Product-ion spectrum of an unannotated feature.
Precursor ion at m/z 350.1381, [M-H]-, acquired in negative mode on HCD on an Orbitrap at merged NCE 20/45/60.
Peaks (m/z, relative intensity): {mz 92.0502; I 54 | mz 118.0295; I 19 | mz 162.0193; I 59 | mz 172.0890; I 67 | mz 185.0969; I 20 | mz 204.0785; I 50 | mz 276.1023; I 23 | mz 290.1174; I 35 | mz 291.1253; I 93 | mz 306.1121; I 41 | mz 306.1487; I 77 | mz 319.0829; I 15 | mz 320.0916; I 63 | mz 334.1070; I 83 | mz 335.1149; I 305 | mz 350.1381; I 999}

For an [M-H]- ion, the uncharged species has mass 350.1381 + 1.0073 = 351.1454 Da.
Of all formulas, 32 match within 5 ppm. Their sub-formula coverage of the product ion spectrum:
C15H22N5O3P -1.9 ppm, 92%
C16H22ClN5O2 -2.4 ppm, 100%
C9H21F4N7OS -3.0 ppm, 83%
C11H19F2N7O4 -3.7 ppm, 94%
C21H21NO4 -4.8 ppm, 100%
Tied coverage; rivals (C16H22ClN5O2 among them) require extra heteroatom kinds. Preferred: C21H21NO4, -4.8 ppm, RDBE 12.
Given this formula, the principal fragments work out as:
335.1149 C20H17NO4-, loss of a methyl radical (CH3)
334.1070 C20H16NO4-, loss of CH4
306.1487 C20H20NO2-, loss of carbon dioxide (CO2)
291.1253 C19H17NO2-, loss of C2H3O2
172.0890 C12H12O-, loss of C9H8NO3
Substructures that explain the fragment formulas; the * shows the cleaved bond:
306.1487 *c1ccc(NC(=O)c2ccc3c(c2)C(C)(C)C(=O)C3(C)C)cc1
Verdict: CC1(C)C(=O)C(C)(C)c2cc(C(=O)Nc3ccc(C(=O)O)cc3)ccc21 (formula C21H21NO4).
